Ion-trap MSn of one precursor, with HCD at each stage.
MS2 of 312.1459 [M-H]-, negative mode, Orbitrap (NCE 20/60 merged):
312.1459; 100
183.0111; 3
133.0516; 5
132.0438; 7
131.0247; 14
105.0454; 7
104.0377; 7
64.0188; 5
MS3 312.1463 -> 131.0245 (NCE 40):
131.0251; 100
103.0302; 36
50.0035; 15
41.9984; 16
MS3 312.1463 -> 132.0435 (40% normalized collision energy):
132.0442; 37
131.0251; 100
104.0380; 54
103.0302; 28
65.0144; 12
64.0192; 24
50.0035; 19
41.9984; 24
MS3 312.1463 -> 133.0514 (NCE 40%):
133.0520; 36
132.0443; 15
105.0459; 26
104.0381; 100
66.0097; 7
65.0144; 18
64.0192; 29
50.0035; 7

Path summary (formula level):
C16H18N5O2- -(C10H14NO2)-> C6H4N4-
C16H18N5O2- -(C10H13NO2)-> C6H5N4-
Question: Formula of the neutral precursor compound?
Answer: C16H19N5O2
Question: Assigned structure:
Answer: O=C(Nc1ccc2n[nH]nc2c1)C1CC(=O)N(C2CCCC2)C1
